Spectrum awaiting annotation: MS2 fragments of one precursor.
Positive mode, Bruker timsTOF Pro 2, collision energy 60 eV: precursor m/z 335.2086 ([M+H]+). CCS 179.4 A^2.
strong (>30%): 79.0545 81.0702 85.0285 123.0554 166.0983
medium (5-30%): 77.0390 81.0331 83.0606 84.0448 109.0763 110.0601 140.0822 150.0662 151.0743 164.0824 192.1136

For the [M+H]+ case the neutral comes to 335.2086 - 1.0073 = 334.2013 Da.
My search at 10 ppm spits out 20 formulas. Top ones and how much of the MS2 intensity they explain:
C17H26N4O3 +2.5 ppm, 100%
C11H27N8O2P +5.6 ppm, 95%
C10H23FN10O2 +7.1 ppm, 95%
C15H25F3N4O +9.8 ppm, 96%
Preferred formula C17H26N4O3 -- +2.5 ppm, RDBE 7, strongest fragment support.
Key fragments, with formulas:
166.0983 C8H12N3O+, loss of C9H15NO2
150.0662 C7H8N3O+, loss of C10H19NO2
123.0554 C6H7N2O+, loss of C11H20N2O2
110.0601 C6H8NO+, loss of C11H19N3O2
109.0763 C6H9N2+, loss of C11H18N2O3
85.0285 C4H5O2+, loss of C13H22N4O
83.0606 C4H7N2+, loss of C13H20N2O3
81.0702 C6H9+, loss of C11H18N4O3
79.0545 C6H7+, loss of C11H20N4O3
Our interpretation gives 1-[4-(4-methoxy-6-methylpyrimidin-2-yl)piperazin-1-yl]-3-(oxolan-2-yl)propan-1-one (C17H26N4O3): COc1cc(C)nc(N2CCN(C(=O)CCC3CCCO3)CC2)n1
